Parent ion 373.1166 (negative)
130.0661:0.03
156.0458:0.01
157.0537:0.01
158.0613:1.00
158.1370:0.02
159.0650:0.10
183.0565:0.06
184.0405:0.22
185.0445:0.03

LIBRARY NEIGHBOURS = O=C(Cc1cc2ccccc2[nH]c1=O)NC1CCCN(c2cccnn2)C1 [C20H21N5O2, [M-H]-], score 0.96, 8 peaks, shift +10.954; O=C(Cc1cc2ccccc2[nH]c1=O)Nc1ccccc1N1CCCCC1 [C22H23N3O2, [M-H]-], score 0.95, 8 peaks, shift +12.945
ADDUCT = [M-H]-
FORMULA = C20H17F3N2O2
RDBE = 12
SMILES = c1(CC(=O)NC(CC(F)(F)F)c2ccccc2)cc2ccccc2[nH]c1=O
INSTRUMENT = Bruker timsTOF Pro 2
COLLISION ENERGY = 40 eV
CCS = 183.3
